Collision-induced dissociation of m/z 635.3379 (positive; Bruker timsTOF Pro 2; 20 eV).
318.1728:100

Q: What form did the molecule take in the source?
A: [2M+H]+
Q: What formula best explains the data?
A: C16H20FN5O
Q: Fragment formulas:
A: 318.1728 C16H21FN5O+
